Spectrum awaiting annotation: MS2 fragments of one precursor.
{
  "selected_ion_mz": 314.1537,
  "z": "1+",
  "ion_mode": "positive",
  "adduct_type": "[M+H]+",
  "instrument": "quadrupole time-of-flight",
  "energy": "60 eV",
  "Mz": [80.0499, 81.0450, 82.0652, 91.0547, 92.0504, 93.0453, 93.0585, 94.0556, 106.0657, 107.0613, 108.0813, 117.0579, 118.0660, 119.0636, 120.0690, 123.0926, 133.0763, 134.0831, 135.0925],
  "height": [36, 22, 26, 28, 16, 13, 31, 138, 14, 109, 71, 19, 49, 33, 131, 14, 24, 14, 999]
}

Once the [M+H]+ adduct is accounted for, M = 314.1537 - 1.0073 = 313.1464 Da.
34 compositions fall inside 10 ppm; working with C14H23N3O3S (+1.3 ppm; RDBE 5).
Fragments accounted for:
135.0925 C8H11N2+, loss of C6H13NO3S
120.0690 C7H8N2+, loss of C7H16NO3S
118.0660 C8H8N+, loss of C6H16N2O3S
107.0613 C6H7N2+, loss of C8H17NO3S
93.0585 C6H7N+, loss of C8H17N2O3S
The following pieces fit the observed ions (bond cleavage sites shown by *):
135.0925 *Cc1cn2c(n1)CCCC2
120.0690 *c1cn2c(n1)CCCC2
Solution: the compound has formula C14H23N3O3S and SMILES O=S(=O)(CCC1CCCO1)NCc1cn2c(n1)CCCC2.
Similar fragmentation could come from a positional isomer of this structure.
